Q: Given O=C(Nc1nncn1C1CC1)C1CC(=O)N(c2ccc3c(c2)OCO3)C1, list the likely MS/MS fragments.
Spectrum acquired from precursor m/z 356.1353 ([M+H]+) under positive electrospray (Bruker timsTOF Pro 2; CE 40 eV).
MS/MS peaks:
125.083 ... 40; 150.056 ... 90; 161.083 ... 8; 179.093 ... 100; 204.067 ... 9; 207.088 ... 12; 219.089 ... 6; 232.061 ... 14
